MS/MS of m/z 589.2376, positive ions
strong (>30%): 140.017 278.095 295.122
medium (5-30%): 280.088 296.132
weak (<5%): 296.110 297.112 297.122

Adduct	[2M+H]+
Formula	C13H18N4O2S
Precursor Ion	C26H37N8O4S2+
Rdbe	7
Smiles	CC(C)(C)Cc1nnc(NCc2cc(C(N)=O)cs2)o1
Instrument	Bruker timsTOF Pro 2
Collision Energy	40 eV
Ccs	237.0
